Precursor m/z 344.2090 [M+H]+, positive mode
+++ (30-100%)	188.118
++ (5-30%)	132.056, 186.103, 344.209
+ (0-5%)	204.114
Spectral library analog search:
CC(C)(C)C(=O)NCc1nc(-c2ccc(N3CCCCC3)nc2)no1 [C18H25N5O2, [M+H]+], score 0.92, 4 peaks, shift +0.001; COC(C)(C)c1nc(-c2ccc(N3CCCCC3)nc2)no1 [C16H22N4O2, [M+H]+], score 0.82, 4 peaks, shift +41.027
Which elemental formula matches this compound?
C18H25N5O2
Annotated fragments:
132.056 C7H6N3+
Deduced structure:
CCCCN(C)C(=O)c1nc(-c2ccnc(N3CCCCC3)c2)no1
Title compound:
N-BUTYL-N-METHYL-3-[2-(PIPERIDIN-1-YL)PYRIDIN-4-YL]-1,2,4-OXADIAZOLE-5-CARBOXAMIDE
Instrument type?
Orbitrap ID-X
Which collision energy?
NCE 45%
